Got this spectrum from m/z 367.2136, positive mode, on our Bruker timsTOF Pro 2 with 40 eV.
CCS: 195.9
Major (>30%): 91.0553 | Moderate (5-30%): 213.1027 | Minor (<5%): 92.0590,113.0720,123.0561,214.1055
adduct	[M+H]+
candidate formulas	C18H35FO2S2 (+0.2 ppm), C21H26N4O2 (+2.0 ppm), C17H31FO7 (+2.6 ppm), C20H30O6 (+5.7 ppm), C18H27F5N2 (-8.5 ppm); 42 CHNOPSFCl formulas within 10 ppm
formula	C21H26N4O2
fragments	213.1027 C13H13N2O+, 123.0561 C6H7N2O+, 91.0553 C7H7+
smiles	Cc1nn(Cc2ccccc2)c(C)c1C(=O)N1CCN(C(=O)C2CC2)CC1
